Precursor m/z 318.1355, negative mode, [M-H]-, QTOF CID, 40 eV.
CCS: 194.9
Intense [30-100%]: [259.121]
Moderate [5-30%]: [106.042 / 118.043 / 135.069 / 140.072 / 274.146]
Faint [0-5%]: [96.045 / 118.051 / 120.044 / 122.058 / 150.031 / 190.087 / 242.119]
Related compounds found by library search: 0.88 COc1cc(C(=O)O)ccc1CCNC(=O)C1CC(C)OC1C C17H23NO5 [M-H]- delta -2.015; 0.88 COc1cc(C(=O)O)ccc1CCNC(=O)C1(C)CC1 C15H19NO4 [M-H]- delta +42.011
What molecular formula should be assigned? C17H21NO5
Major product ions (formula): 274.146 C16H20NO3-, 259.121 C15H17NO3-, 140.072 C7H10NO2-, 135.069 C8H9NO-, 106.042 C7H6O-
Putative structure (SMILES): C1C2CCC(O2)C1C(=O)NCCc1ccc(C(=O)O)cc1OC
